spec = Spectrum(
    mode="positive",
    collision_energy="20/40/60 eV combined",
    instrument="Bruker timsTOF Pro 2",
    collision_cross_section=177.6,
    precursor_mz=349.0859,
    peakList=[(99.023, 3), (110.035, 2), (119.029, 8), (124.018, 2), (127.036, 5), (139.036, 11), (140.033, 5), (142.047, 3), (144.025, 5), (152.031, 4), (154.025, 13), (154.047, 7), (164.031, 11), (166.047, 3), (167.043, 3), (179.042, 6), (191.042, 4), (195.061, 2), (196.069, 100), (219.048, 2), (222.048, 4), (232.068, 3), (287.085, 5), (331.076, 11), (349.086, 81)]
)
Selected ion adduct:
[M+H]+
What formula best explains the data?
C14H10F2N6O3
Write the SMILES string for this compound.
[N+](=O)([O-])c1c(C(=O)Nc2cc(-c3cccc(F)c3F)n[nH]2)n[nH]c1C
